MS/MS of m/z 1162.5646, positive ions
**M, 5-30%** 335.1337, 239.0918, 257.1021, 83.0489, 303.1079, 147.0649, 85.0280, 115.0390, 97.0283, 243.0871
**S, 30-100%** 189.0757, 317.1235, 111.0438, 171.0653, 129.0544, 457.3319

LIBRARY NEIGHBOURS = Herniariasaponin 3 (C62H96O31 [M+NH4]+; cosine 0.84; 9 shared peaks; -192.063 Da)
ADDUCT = [M+NH4]+
FORMULA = C55H84O25
RDBE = 14
CLASS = Prenol lipids / Terpene glycosides
GROUPS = carboxylic acid, ester, alcohol, glycoside
SMILES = O1CC(O)(CO)C(O)C1OC1C(OC(C)=O)C(C)OC(OC(=O)C23CCC(C)(C)CC2C2=CCC4C5(C)CC(O)C(OC6OC(C(=O)O)C(O)C(O)C6O)C(C)(C(=O)O)C5CCC4(C)C2(C)CC3)C1OC1OC(C)C(O)C(O)C1O
INSTRUMENT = Orbitrap ID-X
COLLISION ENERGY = 20% (normalized)
